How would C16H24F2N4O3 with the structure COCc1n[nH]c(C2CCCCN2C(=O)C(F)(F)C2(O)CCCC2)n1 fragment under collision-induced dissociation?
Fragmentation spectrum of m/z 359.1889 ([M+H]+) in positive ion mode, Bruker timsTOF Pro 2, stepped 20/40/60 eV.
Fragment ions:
Ion m/z;rel. int.
359.190;100
341.179;6
327.164;16
321.173;26
289.147;9
269.140;23
246.131;9
197.141;16
164.106;6
148.087;32
125.040;9
84.082;19
Ion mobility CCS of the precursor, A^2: 180.2
